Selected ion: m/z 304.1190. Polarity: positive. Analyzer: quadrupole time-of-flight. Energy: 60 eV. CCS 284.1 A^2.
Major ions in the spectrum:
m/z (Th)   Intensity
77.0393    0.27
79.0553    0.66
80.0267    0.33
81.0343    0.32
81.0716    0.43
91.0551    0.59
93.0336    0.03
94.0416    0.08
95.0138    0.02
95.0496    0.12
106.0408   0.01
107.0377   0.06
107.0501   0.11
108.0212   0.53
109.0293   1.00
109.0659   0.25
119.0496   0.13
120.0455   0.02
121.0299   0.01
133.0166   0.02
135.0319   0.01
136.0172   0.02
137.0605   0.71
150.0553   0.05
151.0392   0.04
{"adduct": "[M+H]+", "neutral_mass": "303.1107", "formula": "C16H17NO5", "diagnostic_ions": "77.0393 = phenyl", "groups": "carboxylic acid; amide; methoxy; benzene ring; furan", "smiles": "CCCc1occc1C(=O)Nc1ccc(C(=O)O)c(OC)c1"}
